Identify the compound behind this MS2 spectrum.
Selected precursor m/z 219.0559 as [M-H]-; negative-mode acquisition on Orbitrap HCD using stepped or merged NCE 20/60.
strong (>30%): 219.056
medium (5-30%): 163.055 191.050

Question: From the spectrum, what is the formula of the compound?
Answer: C14H8N2O
Question: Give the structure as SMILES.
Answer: O=C1c2ccccc2-c2n[nH]c3cccc1c23
Question: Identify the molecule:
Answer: pyrazolanthrone
